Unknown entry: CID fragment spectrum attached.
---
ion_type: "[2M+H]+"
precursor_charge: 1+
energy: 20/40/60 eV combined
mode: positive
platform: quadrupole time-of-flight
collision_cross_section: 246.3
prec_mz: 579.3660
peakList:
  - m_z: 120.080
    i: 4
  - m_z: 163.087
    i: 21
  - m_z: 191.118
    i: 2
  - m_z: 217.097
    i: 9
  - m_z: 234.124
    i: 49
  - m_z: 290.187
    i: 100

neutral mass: 289.1790
precursor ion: C32H47N6O4+
fragments: 290.187 C16H24N3O2+, 234.124 C12H16N3O2+, 217.097 C12H13N2O2+, 163.087 C9H11N2O+, 120.080 C8H10N+
formula: C16H23N3O2
rdbe: 7
groups: amide, lactam, aniline nitrogen, benzene ring
smiles: CN1CCC(Nc2ccc(C(=O)NC(C)(C)C)cc2)C1=O
